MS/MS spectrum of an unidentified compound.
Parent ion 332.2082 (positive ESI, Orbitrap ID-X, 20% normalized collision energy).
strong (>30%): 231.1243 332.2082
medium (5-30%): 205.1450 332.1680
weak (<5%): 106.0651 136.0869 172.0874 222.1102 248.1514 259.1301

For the [M+H]+ case the neutral comes to 332.2082 - 1.0073 = 331.2009 Da.
Candidate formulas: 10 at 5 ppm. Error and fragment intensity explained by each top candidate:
C17H25N5O2 +0.3 ppm, 98%
C9H27ClFN9O -0.6 ppm, 54%
C17H33NOS2 +1.7 ppm, 60%
C12H26ClN9 +2.9 ppm, 66%
The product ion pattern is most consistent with C17H25N5O2 (mass error +0.3 ppm, RDBE 8).
The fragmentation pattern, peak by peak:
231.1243 C12H15N4O+, loss of C5H11NO
205.1450 C11H17N4+, loss of C6H9NO2
Here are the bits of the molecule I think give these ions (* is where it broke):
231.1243 *C(=O)N1CC2CN(c3nccc(C)n3)CC2C1
205.1450 *N1CC2CN(c3nccc(C)n3)CC2C1
The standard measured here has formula C17H25N5O2 and structure Cc1ccnc(N2CC3CN(C(=O)NC4CCOCC4)CC3C2)n1.
